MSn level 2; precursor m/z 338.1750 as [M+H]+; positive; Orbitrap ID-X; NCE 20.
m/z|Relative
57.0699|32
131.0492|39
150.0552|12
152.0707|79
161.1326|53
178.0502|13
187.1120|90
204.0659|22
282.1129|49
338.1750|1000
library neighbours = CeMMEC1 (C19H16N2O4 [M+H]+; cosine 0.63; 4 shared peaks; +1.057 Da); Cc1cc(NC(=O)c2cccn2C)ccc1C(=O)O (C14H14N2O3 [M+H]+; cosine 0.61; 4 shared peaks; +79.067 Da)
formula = C21H23NO3
fragments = 187.1120 C13H15O+, 161.1326 C12H17+, 152.0707 C8H10NO2+
rdbe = 11
smiles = CC(C)(C)c1ccc(C=CC(=O)Nc2ccc3c(c2)OCCO3)cc1
name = 3-(4-tert-butylphenyl)-N-(2,3-dihydro-1,4-benzodioxin-6-yl)prop-2-enamide
